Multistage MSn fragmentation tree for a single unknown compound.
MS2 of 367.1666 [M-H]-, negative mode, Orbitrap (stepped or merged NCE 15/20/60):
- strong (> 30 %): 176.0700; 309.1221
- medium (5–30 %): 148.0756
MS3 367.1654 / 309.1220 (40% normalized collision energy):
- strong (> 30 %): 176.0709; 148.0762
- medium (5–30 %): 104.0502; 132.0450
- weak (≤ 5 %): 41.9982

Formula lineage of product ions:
C21H23N2O4-, minus C3H6O gives C18H17N2O3-
Neutral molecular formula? C21H24N2O4. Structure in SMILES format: CC1(C)OC(C(=O)NCc2ccccc2)C(C(=O)NCc2ccccc2)O1. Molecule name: N~4~,N~5~-dibenzyl-2,2-dimethyl-1,3-dioxolane-4,5-dicarboxamide.
